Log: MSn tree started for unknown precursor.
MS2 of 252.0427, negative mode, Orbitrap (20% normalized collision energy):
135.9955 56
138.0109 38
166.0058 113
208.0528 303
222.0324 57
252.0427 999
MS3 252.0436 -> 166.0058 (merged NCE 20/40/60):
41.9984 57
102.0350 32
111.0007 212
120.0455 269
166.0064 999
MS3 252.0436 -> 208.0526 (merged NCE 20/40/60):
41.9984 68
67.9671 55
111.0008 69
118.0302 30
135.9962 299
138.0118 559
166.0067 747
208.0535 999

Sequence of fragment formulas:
C12H11ClNO3- -(C4H6O2)-> C8H5ClNO-
C12H11ClNO3- -(CO2)-> C11H11ClNO-
{"adduct": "[M-H]-", "formula": "C12H12ClNO3", "smiles": "c1cc(Cl)ccc1CN1CC(C(=O)O)CC1=O", "name": "1-(4-chlorobenzyl)-5-oxopyrrolidine-3-carboxylic acid"}
